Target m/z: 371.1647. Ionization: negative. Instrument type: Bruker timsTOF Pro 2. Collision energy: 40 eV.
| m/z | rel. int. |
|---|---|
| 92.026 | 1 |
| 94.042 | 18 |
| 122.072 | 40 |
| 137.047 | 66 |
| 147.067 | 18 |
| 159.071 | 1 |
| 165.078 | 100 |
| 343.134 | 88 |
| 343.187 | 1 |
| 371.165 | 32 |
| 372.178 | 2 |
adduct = [M-H]-
formula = C20H25ClN4O
groups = amide, aniline nitrogen, benzene ring, pyrazole, aryl chloride
smiles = O=C(NC1CCCCCC1c1ccc(Cl)cc1)c1cnn2c1NCCC2
